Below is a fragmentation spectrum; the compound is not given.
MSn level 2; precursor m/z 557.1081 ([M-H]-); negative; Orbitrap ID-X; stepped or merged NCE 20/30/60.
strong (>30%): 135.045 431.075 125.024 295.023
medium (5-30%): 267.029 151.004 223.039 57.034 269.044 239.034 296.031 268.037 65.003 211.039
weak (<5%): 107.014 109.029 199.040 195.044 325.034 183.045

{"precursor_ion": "C30H21O11-", "fragments": "431.075 C24H15O8-, 295.023 C16H7O6-, 267.029 C15H7O5-, 135.045 C8H7O2-, 125.024 C6H5O3-", "formula": "C30H22O11", "groups": "ketone; phenol; benzene ring", "smiles": "O=C1CC(c2ccc(O)cc2)Oc2c1c(O)cc(O)c2C1C(=O)c2c(O)cc(O)cc2OC1c1ccc(O)c(O)c1"}
